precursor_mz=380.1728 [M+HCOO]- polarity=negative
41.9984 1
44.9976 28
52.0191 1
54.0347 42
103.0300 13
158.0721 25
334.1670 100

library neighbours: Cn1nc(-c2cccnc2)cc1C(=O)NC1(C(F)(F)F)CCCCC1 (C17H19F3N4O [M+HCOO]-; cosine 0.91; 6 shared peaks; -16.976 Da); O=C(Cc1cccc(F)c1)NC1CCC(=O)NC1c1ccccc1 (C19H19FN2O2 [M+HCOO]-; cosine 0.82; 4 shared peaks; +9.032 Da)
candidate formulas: C19H21N5O (0.0 ppm), C13H26ClF4N3 (-1.6 ppm), C11H25N7O3S (+1.9 ppm), C14H21F4N5 (+3.8 ppm), C17H26N3O2P (-5.0 ppm); 14 CHNOPSFCl formulas within 5 ppm
formula: C19H21N5O
fragments: 334.1670 C19H20N5O-; 158.0721 C9H8N3-
smiles: CN(C)c1cccc(C(=O)NCc2cc(-c3cccnc3)nn2C)c1
instrument: Orbitrap ID-X, MSn scans merged into one pseudo-MS2
collision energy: merged NCE 15/20/40/60
